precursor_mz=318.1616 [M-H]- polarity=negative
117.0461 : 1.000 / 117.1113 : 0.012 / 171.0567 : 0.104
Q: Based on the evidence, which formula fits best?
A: C20H21N3O
Q: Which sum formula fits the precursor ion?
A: C20H20N3O-
Q: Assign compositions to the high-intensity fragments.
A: 171.0567 C10H7N2O-; 117.0461 C7H5N2-
Q: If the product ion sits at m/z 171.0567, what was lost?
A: C10H13N
Q: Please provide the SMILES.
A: CC(NC(c1ccccc1)C1CC1)C(=O)Nc1cccc(C#N)c1
Q: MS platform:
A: Bruker timsTOF Pro 2
Q: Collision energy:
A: 40 eV
Q: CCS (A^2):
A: 184.2
